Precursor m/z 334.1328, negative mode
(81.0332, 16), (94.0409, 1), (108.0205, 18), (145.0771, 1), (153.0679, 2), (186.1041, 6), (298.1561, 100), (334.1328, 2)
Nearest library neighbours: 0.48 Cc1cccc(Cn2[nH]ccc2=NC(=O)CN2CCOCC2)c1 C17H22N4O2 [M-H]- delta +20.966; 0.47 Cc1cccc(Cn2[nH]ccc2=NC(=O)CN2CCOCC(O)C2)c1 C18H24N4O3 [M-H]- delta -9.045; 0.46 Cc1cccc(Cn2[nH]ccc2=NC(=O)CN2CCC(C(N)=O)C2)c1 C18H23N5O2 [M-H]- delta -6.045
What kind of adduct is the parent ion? [M+Cl]-
Based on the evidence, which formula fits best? C17H21N3O2
Label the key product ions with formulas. 298.1561 C17H20N3O2-, 186.1041 C11H12N3-, 108.0205 C4H2N3O-, 81.0332 C3H3N3-
Suggested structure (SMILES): Cc1cccc(Cn2nccc2NC(=O)C2CCOCC2)c1
Which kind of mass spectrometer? Orbitrap ID-X
Energy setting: merged NCE 15/20/60
